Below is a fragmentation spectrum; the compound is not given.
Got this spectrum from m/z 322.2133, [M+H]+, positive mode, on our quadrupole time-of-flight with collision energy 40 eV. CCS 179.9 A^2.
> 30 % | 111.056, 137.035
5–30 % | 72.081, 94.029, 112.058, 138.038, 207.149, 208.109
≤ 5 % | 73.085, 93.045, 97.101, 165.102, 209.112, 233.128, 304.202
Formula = C17H27N3O3
Smiles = CC(C)(O)CNC(=O)Nc1ncccc1OCC1CCCCC1
